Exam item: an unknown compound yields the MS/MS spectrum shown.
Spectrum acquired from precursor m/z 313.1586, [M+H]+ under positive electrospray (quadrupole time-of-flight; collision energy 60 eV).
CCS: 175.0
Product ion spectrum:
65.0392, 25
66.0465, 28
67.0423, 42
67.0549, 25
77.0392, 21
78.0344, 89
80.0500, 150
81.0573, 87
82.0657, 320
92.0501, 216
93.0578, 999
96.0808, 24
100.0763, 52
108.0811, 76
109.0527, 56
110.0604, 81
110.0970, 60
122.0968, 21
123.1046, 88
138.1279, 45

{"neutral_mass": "312.1508", "formula": "C15H24N2O3S", "smiles": "Cc1ccc(S(=O)(=O)N2CCC(C(C)(C)C)C(O)C2)cn1", "name": "4-tert-butyl-1-[(6-methylpyridin-3-yl)sulfonyl]piperidin-3-ol"}
